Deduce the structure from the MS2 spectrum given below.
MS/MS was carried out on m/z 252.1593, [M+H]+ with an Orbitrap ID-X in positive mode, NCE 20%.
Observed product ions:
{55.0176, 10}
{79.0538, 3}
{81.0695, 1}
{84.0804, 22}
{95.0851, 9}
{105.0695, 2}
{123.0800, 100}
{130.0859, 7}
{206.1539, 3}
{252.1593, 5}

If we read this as [M+H]+, the neutral should be 252.1593 - 1.0073 = 251.1520 Da.
5 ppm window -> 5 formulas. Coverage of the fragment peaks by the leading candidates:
C12H23F2NS +0.4 ppm, 20%
C14H21NO3 -0.5 ppm, 100%
C9H22ClN5O +2.9 ppm, 14%
C7H21N7OS -3.2 ppm, 27%
C8H22N5O2P +3.6 ppm, 31%
Best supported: C14H21NO3, mass error -0.5 ppm, RDBE 5.
The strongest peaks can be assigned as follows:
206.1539 C13H20NO+, loss of formic acid (or H2O + CO) (CH2O2)
130.0859 C6H12NO2+, loss of C8H10O
123.0800 C8H11O+, loss of C6H11NO2
95.0851 C7H11+, loss of C7H11NO3
84.0804 C5H10N+, loss of C9H12O3
79.0538 C6H7+, loss of C8H15NO3
55.0176 C3H3O+, loss of C11H19NO2
Substructure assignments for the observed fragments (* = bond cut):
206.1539 *C1(NC(=O)C2CC23CCCC3)CCCC1
130.0859 *NC1(C(=O)O)CCCC1
123.0800 *C(=O)C1CC12CCCC2
95.0851 *C1CC12CCCC2
Solution: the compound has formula C14H21NO3 and SMILES O=C(NC1(C(=O)O)CCCC1)C1CC12CCCC2.
A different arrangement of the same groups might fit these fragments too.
